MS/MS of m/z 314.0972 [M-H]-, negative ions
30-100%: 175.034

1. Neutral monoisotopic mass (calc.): 315.1041
2. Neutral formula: C16H17N3O2S
3. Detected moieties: alcohol; urea; benzene ring
4. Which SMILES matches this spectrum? c1ccccc1-c1cc(NC(=O)NC2C=CC(CO)C2)sn1
5. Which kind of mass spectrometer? Bruker timsTOF Pro 2
6. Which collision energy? 40 eV
7. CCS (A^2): 180.1
